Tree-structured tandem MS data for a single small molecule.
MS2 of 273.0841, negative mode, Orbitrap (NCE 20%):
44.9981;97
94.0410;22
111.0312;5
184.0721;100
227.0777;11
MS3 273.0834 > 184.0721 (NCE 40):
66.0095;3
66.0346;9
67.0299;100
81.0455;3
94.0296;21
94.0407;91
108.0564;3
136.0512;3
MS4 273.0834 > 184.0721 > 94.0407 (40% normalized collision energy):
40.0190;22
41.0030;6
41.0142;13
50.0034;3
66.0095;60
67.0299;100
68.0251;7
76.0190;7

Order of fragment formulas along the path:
C9H13N4O6- -(C2H3NO3)-> C7H10N3O3- -(C3H6O3)-> C4H4N3-
1. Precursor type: [M+HCOO]-
2. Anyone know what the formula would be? C8H12N4O4
3. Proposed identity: Decitabine
4. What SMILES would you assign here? Nc1ncn(C2CC(O)C(CO)O2)c(=O)n1
